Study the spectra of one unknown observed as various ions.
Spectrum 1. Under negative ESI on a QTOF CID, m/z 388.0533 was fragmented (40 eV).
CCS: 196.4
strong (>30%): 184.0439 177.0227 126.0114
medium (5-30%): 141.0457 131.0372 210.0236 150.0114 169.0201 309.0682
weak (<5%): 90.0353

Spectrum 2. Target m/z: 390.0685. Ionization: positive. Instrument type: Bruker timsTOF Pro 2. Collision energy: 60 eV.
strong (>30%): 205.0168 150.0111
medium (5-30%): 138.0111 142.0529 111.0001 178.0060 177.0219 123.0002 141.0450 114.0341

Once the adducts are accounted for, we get 389.0606 from 388.0533 as [M-H]-, 389.0612 from 390.0685 as [M+H]+.
{"formula": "C18H16ClN3O3S", "fragments": "from the [M-H]- precursor, 210.0236 C9H8NO3S-; 184.0439 C8H10NO2S-; 177.0227 C9H6ClN2-; 141.0457 C9H5N2-", "smiles": "Cc1c(NC(=O)c2cnn(-c3ccccc3Cl)c2)cccc1S(C)(=O)=O"}
